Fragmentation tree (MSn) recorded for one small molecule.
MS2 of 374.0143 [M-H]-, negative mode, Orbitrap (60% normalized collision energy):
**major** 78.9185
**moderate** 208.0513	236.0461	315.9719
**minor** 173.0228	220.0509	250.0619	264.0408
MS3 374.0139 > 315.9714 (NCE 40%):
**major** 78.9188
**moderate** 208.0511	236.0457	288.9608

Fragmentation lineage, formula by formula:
C16H13BrN3O3- -(C3H6O)-> C13H7BrN3O2-
{"formula": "C16H14BrN3O3", "smiles": "COc1cc2ncnc(Nc3ccc(O)c(Br)c3)c2cc1OC", "name": "WHI-P154"}
